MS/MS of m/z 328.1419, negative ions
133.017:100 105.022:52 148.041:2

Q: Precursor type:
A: [M-H]-
Q: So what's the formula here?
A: C16H19N5O3
Q: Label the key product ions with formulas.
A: 133.017 C5HN4O-; 105.022 C4HN4-
Q: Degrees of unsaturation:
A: 10
Q: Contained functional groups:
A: amide, methoxy, nitrile, benzene ring
Q: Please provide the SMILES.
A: C(Oc1ccc(C#N)cc1OC)C(=O)Nc1nc(C(C)C)nn1C
Q: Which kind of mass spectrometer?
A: Bruker timsTOF Pro 2
Q: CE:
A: 60 eV
Q: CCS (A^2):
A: 254.1
